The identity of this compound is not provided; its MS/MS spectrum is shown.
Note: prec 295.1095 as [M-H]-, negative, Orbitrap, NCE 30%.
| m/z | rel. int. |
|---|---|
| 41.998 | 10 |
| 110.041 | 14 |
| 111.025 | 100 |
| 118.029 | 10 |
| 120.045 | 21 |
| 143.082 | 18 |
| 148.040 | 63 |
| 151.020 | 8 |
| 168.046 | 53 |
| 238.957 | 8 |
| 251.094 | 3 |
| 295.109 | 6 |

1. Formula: C14H17FN2O4
2. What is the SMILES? NC(=O)C1(O)CCN(C(=O)COc2ccccc2F)CC1
3. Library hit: 1-[2-(2-fluorophenoxy)acetyl]-4-hydroxypiperidine-4-carboxamide
